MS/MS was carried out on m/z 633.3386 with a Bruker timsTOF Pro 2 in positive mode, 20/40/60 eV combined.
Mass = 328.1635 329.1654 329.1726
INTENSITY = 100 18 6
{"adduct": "[2M+Na]+", "formula": "C16H23N3O3", "fragments": "328.1635 C16H23N3NaO3+"}
